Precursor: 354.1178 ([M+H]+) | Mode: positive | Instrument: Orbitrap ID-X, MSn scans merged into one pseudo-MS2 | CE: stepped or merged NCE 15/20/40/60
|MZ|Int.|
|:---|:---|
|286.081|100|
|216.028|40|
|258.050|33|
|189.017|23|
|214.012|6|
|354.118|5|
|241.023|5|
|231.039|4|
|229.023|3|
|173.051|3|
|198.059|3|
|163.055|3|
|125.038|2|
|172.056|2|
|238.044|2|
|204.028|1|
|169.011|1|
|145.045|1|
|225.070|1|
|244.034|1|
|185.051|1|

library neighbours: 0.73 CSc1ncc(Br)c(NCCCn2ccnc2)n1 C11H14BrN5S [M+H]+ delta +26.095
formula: C18H16FN5S
fragments: 286.081 C15H13FN3S+; 258.050 C13H9FN3S+; 214.012 C12H5FNS+
smiles: Fc1ccc(-c2csc3ncnc(NCCCn4ccnc4)c23)cc1
